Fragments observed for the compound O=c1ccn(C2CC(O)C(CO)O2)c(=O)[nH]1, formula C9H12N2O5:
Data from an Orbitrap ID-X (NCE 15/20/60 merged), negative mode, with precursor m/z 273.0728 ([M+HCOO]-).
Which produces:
mz	INTENSITY
41.9981	22
44.9978	44
66.0345	3
94.0294	5
136.0401	2
184.0609	16
227.0667	100
